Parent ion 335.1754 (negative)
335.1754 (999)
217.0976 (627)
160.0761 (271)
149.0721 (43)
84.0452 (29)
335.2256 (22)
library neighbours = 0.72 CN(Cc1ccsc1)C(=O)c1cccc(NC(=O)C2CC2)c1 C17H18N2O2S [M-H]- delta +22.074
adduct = [M-H]-
formula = C21H24N2O2
smiles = Cc1cccc(C)c1CN(C)C(=O)c1cccc(NC(=O)C2CC2)c1
instrument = Bruker timsTOF Pro 2
collision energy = 20/40/60 eV combined
ccs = 210.3
